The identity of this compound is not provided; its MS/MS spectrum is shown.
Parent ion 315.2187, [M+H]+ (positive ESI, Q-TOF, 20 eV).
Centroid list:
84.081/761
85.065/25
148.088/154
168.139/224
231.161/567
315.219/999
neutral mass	314.2107
precursor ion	C18H27N4O+
fragments	231.161 C13H19N4+; 168.139 C10H18NO+; 148.088 C8H10N3+; 84.081 C5H10N+
diagnostic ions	84.081 = tetrahydropyridinium (piperidine type)
formula	C18H26N4O
rdbe	8
groups	amide, aniline nitrogen, nitrile, pyridine, piperidine
smiles	n1c(C)cc(C)c(C#N)c1NC1CCN(C(=O)CC(C)C)CC1
name	4,6-dimethyl-2-{[1-(3-methylbutanoyl)piperidin-4-yl]amino}pyridine-3-carbonitrile
